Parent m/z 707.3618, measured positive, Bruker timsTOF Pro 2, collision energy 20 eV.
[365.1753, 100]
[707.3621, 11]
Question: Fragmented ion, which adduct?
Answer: [2M+Na]+
Question: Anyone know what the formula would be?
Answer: C19H23FN4O
